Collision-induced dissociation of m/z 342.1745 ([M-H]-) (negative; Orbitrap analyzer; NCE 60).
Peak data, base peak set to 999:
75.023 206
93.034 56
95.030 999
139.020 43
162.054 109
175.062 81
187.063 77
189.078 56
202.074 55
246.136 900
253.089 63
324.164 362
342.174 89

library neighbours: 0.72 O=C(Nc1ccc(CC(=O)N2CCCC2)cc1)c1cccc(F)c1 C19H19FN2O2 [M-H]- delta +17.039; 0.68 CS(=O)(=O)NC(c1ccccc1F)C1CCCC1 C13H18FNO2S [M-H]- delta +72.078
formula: C18H22FN5O
precursor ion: C18H21FN5O-
smiles: c1cc(F)cc(C(=O)Nc2c(C)nc(N3CCN(C)CC3)nc2C)c1
name: N-[4,6-dimethyl-2-(4-methylpiperazin-1-yl)pyrimidin-5-yl]-3-fluorobenzamide
